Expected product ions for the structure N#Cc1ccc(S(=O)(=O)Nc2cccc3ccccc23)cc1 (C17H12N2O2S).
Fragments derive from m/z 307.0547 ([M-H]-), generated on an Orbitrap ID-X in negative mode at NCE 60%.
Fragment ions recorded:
**>30%** 57.9751 118.0294 142.0658 [C10H8N-] 241.0771 243.0928
**5-30%** 90.0345 102.0344 [C7H4N-] 140.0502 [C10H6N-] 141.0581 [C10H7N-] 216.0817
**<5%** 116.0502 160.0515
